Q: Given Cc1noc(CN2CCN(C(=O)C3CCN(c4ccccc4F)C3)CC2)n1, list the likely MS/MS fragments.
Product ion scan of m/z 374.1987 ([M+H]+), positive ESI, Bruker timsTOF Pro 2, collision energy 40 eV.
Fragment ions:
  mass=98.084, height=3 = C5H10N2+
  mass=99.092, height=18 = C5H11N2+
  mass=111.092, height=7 = C6H11N2+
  mass=122.041, height=13 = C7H5FN+
  mass=124.056, height=4 = C7H7FN+
  mass=127.087, height=11 = C6H11N2O+
  mass=151.086, height=3 = C8H11N2O+
  mass=151.123, height=3 = C9H15N2+
  mass=162.072, height=21 = C10H9FN+
  mass=164.087, height=96 = C10H11FN+
  mass=167.119, height=2
  mass=174.072, height=3 = C11H9FN+
  mass=179.118, height=8 = C10H15N2O+
  mass=190.067, height=100 = C11H9FNO+
  mass=192.082, height=8 = C11H11FNO+
  mass=290.167, height=2 = C16H21FN3O+
CCS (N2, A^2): 194.3
